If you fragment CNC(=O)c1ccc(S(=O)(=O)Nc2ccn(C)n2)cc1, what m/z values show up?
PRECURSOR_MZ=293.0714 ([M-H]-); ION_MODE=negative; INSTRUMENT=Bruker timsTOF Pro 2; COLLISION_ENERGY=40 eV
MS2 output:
strong (>30%): 214.085 213.077 198.023 [C8H8NO3S-] 150.056 134.061 [C8H8NO-]
medium (5-30%): 238.028 156.056 96.056 [C4H6N3-] 93.034 92.050 [C6H6N-] 81.032
weak (<5%): 293.072 [C12H13N4O3S-] 277.040 [C11H9N4O3S-] 229.111 174.067 159.011 149.071 135.069 117.046
Ion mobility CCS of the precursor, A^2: 170.1
